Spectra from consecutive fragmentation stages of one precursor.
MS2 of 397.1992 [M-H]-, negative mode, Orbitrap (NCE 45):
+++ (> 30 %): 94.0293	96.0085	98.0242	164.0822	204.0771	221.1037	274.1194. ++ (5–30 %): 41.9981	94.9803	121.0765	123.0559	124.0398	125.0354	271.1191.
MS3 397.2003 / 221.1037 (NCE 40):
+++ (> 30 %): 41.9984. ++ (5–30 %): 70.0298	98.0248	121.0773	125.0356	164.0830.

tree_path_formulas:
C20H25N6O3-, minus C10H12N2O gives C10H13N4O2-
Question: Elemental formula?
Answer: C20H26N6O3
Question: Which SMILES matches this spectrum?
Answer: CN1C(=O)CC(C(=O)NCc2cccnc2N2CCOCC2)C1c1nccn1C
